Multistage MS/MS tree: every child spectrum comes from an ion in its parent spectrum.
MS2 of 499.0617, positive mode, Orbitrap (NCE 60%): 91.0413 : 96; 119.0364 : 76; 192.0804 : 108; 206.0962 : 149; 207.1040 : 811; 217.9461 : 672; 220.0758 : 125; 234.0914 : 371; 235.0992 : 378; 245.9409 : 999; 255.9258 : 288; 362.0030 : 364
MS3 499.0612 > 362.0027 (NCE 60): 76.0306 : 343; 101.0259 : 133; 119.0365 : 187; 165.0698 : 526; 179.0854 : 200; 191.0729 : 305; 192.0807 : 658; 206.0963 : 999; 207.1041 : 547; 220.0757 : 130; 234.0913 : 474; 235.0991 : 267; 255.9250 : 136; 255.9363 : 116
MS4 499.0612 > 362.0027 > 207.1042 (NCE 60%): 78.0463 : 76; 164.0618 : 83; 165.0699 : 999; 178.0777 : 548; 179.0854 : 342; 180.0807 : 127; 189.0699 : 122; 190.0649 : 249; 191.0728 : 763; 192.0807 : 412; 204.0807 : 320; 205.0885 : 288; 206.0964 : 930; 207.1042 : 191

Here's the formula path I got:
C22H20IN4O2+ -(C6H7N3O)-> C16H13INO+ -(CIO)-> C15H13N+
What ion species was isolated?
[M+H]+
Which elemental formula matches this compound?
C22H19IN4O2
Identity:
N-(2-(2,4-dimethylphenyl)-6-iodo-4-oxo-1,4-dihydro-3(2H)-quinazolinyl)isonicotinamide
Which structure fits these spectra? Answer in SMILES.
Cc1ccc(C2Nc3ccc(I)cc3C(=O)N2NC(=O)c2ccncc2)c(C)c1
